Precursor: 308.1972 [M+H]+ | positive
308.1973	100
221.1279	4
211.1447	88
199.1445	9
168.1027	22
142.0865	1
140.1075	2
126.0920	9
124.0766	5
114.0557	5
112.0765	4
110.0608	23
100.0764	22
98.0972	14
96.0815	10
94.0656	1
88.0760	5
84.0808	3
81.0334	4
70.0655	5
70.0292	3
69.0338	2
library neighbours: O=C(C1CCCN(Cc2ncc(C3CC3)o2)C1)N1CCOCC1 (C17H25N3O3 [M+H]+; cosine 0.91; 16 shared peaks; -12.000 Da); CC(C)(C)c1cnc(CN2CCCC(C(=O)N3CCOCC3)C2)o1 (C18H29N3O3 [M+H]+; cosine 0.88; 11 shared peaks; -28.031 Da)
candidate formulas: C16H25N3O3 (+1.1 ppm), C9H25N9OS (-1.2 ppm), C13H26FN3O4 (-2.6 ppm), C11H26ClN7O (+3.9 ppm), C16H28ClF2N (+6.8 ppm); 15 CHNOPSFCl formulas within 10 ppm
formula: C16H25N3O3
rdbe: 6
smiles: Cc1nc(CN2CCCC(C(=O)N3CCOCC3)C2)oc1C
name: 4-{1-[(4,5-dimethyl-1,3-oxazol-2-yl)methyl]piperidine-3-carbonyl}morpholine
instrument: Bruker timsTOF Pro 2
collision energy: stepped 20/40/60 eV
ccs: 175.5
